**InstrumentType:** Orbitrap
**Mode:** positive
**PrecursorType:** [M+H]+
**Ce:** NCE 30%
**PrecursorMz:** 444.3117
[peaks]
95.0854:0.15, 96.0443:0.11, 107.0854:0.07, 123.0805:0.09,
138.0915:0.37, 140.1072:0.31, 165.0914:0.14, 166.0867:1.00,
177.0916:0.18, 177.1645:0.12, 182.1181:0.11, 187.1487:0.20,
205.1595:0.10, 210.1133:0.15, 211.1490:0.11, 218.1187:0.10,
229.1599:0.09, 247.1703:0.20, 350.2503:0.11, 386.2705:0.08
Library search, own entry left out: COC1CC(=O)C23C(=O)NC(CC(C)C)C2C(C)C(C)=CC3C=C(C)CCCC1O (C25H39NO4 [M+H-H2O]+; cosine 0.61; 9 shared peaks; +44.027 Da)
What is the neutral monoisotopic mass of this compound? 443.3036
Candidate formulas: C20H41N7O2S (+0.4 ppm), C24H42FNO5 (-0.6 ppm), C19H43ClFN5O3 (+1.3 ppm), C27H41NO4 (+2.0 ppm), C17H42FN7O3S (-2.2 ppm); 18 CHNOPSFCl formulas within 5 ppm
Which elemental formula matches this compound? C27H41NO4
Major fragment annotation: 350.2503 C24H32NO+, 247.1703 C16H23O2+, 96.0443 C5H6NO+
Structural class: Organoheterocyclic compounds / Isoindoles and derivatives
Q: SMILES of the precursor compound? CC1=CC2C=C(C)C(C)C3C(CC(C)C)NC(=O)C23C(=O)CCC2OC(C)(C)OC2CC1
